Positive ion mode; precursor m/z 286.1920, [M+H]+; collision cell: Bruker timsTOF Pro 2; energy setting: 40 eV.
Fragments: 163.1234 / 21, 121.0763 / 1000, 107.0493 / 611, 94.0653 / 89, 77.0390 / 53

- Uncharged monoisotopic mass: 285.1841
- Indicative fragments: 107.0493 = hydroxybenzyl, 77.0390 = phenyl
- Which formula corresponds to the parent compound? C17H23N3O
- Unsaturation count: 8
- Which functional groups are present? phenol, secondary amine, benzene ring, pyrazole
- What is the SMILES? CC(C)n1ncc2c1C(NCc1ccc(O)cc1)CCC2
